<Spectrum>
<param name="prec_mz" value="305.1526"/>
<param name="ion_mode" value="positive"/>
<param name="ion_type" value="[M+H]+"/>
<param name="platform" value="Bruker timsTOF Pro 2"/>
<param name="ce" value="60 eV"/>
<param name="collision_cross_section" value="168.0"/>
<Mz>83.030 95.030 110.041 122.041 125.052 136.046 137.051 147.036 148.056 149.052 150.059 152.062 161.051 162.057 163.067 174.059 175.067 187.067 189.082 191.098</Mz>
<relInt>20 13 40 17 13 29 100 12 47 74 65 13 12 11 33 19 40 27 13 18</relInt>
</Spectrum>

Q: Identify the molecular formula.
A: C14H17FN6O
Q: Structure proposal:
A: O=C(Cn1cnnn1)Nc1cc(F)ccc1N1CCCCC1
